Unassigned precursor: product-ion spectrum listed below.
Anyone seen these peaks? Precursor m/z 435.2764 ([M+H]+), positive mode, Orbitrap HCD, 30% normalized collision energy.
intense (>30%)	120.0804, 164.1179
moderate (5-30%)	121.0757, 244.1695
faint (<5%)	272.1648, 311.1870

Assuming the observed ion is [M+H]+, M is 435.2764 - 1.0073 = 434.2691 Da.
Of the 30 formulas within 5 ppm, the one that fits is C26H34N4O2 (+2.2 ppm, RDBE 12).
Observed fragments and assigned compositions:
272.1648 C17H22NO2+, loss of C9H13N3
244.1695 C16H22NO+, loss of C10H13N3O
164.1179 C9H14N3+, loss of C17H21NO2
121.0757 C7H9N2+, loss of C19H26N2O2
120.0804 C8H10N+, loss of C18H25N3O2; phenylalanine immonium
Q: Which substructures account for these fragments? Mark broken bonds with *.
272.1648 *C(=O)C(Cc1ccccc1)NC(=O)CC1CCCCC1
244.1695 *C(Cc1ccccc1)NC(=O)CC1CCCCC1
164.1179 *N1CCN(c2ccccn2)CC1
120.0804 *NC(*)Cc1ccccc1
Taken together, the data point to 2-CYCLOHEXYL-N-{1-OXO-3-PHENYL-1-[4-(PYRIDIN-2-YL)PIPERAZIN-1-YL]PROPAN-2-YL}ACETAMIDE (C26H34N4O2; O=C(CC1CCCCC1)NC(Cc1ccccc1)C(=O)N1CCN(c2ccccn2)CC1).
WARNING: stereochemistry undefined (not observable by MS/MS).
